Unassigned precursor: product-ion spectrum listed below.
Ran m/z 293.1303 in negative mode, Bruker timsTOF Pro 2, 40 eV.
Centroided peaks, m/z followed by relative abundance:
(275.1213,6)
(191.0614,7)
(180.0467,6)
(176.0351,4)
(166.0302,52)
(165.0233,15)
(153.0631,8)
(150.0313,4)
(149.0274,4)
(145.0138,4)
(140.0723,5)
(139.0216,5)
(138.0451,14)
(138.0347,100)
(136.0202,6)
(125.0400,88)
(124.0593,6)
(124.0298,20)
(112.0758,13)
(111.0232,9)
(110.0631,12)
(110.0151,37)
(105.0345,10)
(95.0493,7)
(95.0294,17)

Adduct [M-H]- -> M = 293.1303 + 1.0073 = 294.1376 Da
Searched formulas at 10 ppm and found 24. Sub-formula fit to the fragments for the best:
C11H18N8S +0.2 ppm, 88%
C15H19FN2O3 -1.3 ppm, 93%
C8H19FN8OS -3.7 ppm, 92%
Fragment-based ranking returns C15H19FN2O3; error = -1.3 ppm, RDBE = 7.
What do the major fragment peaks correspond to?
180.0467 C9H7FNO2-, loss of C6H11NO
165.0233 C8H4FNO2-, loss of C7H14NO
136.0202 C7H3FNO-, loss of C8H15NO2
112.0758 C6H10NO-, loss of C9H8FNO2
105.0345 C7H5O-, loss of C8H13FN2O2
95.0493 C6H7O-, loss of C9H11FN2O2
95.0294 C6H4F-, loss of C9H14N2O3
Portions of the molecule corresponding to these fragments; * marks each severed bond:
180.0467 *C(=O)NCc1cc(F)cc(OC)c1
165.0233 *Oc1cc(F)cc(CNC(*)=O)c1
136.0202 *NCc1cc(F)cc(O*)c1
112.0758 *C1CC(C)CC(=O)N1
Correct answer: O=C(NCc1cc(F)cc(OC)c1)C1CC(C)CC(=O)N1 with formula C15H19FN2O3
A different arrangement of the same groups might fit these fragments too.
